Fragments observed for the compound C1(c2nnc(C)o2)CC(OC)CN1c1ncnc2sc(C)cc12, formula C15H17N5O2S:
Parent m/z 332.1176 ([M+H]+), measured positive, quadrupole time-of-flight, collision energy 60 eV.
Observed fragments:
(123.0139, 9) (124.0220, 20) (149.0173, 48)[C7H5N2S+] (150.0254, 39)[C7H6N2S+]
(151.0329, 30)[C7H7N2S+] (178.0442, 35)[C8H8N3S+] (179.0277, 15) (180.0359, 40)
(190.0443, 100)[C9H8N3S+] (191.0426, 14) (192.0242, 12) (216.0598, 43)[C11H10N3S+]
CCS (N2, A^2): 175.1
